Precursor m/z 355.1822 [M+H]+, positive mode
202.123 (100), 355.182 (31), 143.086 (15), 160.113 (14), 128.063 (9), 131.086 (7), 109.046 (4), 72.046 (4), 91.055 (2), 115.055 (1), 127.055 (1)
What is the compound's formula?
C21H23FN2O2
Major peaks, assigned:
109.046 C7H6F+; 72.046 C3H6NO+
Precursor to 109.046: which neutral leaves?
C14H18N2O2
Suggested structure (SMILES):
CC(=O)N1CCC(C(=O)NCc2ccccc2F)(c2ccccc2)CC1
What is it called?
1-acetyl-N-[(2-fluorophenyl)methyl]-4-phenylpiperidine-4-carboxamide
Instrument:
Bruker timsTOF Pro 2
CE:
stepped 20/40/60 eV
Collision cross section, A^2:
179.7
